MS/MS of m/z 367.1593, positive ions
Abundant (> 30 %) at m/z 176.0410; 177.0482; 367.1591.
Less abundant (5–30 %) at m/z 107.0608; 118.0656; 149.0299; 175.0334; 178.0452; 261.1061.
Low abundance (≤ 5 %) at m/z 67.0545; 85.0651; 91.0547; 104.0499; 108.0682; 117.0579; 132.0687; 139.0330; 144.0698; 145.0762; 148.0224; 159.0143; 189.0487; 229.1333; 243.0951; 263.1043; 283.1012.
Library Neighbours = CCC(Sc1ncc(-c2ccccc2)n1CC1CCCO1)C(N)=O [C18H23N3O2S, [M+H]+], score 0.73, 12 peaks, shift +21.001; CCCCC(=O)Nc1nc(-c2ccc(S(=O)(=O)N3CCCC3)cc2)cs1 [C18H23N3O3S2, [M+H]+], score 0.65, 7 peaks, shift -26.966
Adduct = [M+H]+
Neutral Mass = 366.1514
Formula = C20H22N4OS
Smiles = c1ccccc1-c1cnc(SC(C)c2ncccn2)n1CC1CCCO1
Name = 2-[1-({1-[(oxolan-2-yl)methyl]-5-phenyl-1H-imidazol-2-yl}sulfanyl)ethyl]pyrimidine
Instrument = Bruker timsTOF Pro 2
Collision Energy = 20/40/60 eV combined
Ccs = 186.8
